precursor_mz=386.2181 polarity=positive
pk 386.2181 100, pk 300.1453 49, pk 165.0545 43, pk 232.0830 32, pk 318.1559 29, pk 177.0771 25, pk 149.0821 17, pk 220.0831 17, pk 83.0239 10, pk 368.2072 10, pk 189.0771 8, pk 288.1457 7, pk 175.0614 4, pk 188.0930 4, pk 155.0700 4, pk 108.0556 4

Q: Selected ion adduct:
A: [M+H]+
Q: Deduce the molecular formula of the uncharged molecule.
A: C20H27N5O3
Q: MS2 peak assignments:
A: 368.2072 C20H26N5O2+, 318.1559 C15H20N5O3+, 300.1453 C15H18N5O2+, 232.0830 C10H10N5O2+, 220.0831 C9H10N5O2+
Q: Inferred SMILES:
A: Cc1cn2c3c(=O)n(CC(=O)C(C)(C)C)c(=O)n(C)c3nc2n1C1CCCC1
Q: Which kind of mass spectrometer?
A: Orbitrap ID-X
Q: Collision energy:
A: merged NCE 20/45/60
